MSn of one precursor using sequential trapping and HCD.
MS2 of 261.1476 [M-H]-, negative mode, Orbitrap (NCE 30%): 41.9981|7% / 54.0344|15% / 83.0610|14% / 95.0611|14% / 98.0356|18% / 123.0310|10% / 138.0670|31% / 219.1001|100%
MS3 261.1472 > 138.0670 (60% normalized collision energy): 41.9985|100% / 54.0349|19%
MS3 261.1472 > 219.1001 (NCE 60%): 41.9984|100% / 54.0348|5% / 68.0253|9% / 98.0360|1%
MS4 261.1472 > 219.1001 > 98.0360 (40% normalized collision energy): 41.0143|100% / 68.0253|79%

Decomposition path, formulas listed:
C12H17N6O- -(C6H9N3)-> C6H8N3O-
C12H17N6O- -(C3H6)-> C9H11N6O-
Q: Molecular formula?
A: C12H18N6O
Q: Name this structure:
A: 1,3-dimethyl-N-{[4-(propan-2-yl)-4H-1,2,4-triazol-3-yl]methyl}-1H-pyrazole-5-carboxamide
Q: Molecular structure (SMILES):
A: Cc1cc(C(=O)NCc2nncn2C(C)C)n(C)n1
